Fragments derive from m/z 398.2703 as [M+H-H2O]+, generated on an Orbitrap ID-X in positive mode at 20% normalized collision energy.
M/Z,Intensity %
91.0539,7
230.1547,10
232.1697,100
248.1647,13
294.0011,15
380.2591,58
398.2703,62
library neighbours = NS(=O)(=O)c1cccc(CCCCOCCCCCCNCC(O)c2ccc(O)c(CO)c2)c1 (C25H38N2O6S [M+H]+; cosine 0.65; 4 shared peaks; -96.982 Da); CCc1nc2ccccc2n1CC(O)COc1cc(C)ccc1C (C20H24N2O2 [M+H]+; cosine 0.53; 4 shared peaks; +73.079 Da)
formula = C25H37NO4
fragments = 380.2591 C25H34NO2+, 248.1647 C15H22NO2+, 232.1697 C15H22NO+, 230.1547 C15H20NO+, 91.0539 C7H7+
